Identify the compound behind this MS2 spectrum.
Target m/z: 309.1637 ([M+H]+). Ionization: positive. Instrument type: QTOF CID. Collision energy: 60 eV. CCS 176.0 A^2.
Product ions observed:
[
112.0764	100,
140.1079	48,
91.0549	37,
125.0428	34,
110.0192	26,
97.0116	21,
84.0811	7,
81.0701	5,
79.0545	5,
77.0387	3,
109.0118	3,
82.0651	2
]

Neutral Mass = 308.1558
Fragments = 140.1079 C8H14NO+; 125.0428 C7H9S+; 112.0764 C6H10NO+; 110.0192 C6H6S+; 91.0549 C7H7+
Formula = C16H24N2O2S
Groups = amide, tertiary amine, morpholine, thiophene
Smiles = c1cc(CC)sc1CNC(=O)C1(N2CCOCC2)CCC1
